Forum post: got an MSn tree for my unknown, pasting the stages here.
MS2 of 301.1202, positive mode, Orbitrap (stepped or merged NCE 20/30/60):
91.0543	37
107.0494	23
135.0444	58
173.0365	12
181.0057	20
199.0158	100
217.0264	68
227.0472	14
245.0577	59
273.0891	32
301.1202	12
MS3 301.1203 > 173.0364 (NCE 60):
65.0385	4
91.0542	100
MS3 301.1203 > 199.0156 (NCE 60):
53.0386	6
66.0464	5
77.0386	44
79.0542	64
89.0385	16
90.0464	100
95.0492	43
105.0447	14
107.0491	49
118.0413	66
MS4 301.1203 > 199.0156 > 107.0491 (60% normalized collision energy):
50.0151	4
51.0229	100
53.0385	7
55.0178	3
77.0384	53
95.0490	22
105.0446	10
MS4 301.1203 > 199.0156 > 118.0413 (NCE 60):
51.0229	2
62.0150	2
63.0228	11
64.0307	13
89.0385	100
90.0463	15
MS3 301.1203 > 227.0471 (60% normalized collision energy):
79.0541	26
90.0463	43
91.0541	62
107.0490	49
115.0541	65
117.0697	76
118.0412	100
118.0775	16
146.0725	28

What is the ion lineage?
C14H22O5P+ -(C4H10O)-> C10H12O4P+
Question: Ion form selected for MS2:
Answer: [M+H]+
Question: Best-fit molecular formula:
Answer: C14H21O5P
Question: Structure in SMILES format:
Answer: P(=O)(Cc1ccc(C(=O)OCC)cc1)(OCC)OCC
